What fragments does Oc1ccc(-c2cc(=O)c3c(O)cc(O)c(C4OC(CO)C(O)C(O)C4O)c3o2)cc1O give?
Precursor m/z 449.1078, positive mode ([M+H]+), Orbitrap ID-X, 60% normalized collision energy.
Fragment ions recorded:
+++ (30-100%)	299.0549 [C16H11O6+]	300.0627 [C16H12O6+]	313.0706 [C17H13O6+]	329.0653 [C17H13O7+]
++ (5-30%)	137.0232	259.0603 [C14H11O5+]	272.0682 [C15H12O5+]	311.0547 [C17H11O6+]	324.0627 [C18H12O6+]	325.0707 [C18H13O6+]	339.0862	341.0647 [C18H13O7+]	353.0648 [C19H13O7+]
+ (0-5%)	217.0496	271.0603 [C15H11O5+]	287.0551 [C15H11O6+]
